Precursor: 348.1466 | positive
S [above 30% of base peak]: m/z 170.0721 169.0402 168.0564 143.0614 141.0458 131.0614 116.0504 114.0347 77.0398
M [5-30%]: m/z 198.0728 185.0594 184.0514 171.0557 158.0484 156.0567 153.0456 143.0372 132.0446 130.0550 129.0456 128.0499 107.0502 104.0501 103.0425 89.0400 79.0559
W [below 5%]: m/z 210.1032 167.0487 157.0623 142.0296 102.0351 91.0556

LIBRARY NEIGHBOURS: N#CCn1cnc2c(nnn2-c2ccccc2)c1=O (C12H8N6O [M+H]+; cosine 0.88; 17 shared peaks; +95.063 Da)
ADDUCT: [M+H]+
CANDIDATE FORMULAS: C10H26ClN5O4S (-0.2 ppm), C9H26N5O5PS (+0.3 ppm), C18H22ClN3O2 (-2.1 ppm), C19H17N5O2 (+3.2 ppm), C15H22FNO7 (+3.7 ppm); 63 CHNOPSFCl formulas within 10 ppm
FORMULA: C19H17N5O2
FRAGMENTS: 158.0484 C7H4N5+, 107.0502 C7H7O+, 89.0400 C7H5+, 79.0559 C6H7+, 77.0398 C6H5+
SMILES: O=c1c2nnn(-c3ccccc3)c2ncn1CCCOc1ccccc1
INSTRUMENT: Bruker timsTOF Pro 2
COLLISION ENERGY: 60 eV
CCS: 174.3
